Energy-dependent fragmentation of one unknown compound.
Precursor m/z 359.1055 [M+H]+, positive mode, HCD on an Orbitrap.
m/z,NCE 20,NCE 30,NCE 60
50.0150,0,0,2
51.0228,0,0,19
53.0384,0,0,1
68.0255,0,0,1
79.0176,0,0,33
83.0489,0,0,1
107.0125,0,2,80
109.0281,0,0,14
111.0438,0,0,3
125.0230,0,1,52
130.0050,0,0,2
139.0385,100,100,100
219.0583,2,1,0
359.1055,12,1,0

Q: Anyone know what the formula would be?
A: C18H18N2O4S
Q: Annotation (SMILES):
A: O(C)C(=O)c1coc(Cn2cnc3sc4c(c3c2=O)CCC(C)C4)c1
